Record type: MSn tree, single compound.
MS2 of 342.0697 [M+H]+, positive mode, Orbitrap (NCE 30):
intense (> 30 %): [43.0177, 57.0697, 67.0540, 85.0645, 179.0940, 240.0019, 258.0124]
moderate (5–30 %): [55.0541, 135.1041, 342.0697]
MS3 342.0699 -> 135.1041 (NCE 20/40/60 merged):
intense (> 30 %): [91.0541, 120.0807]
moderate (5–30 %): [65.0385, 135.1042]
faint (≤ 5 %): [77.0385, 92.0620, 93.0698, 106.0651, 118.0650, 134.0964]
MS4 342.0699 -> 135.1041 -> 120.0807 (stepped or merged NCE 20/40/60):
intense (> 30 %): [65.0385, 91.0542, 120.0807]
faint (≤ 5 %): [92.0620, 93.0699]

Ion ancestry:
C15H21BrNO3+ -(C6H8BrO3)-> C9H13N+ -(CH3)-> C8H10N+
What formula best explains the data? C15H20BrNO3. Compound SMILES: O1CCC(N(CC)c2cc(Br)cc(C(=O)O)c2C)CC1.
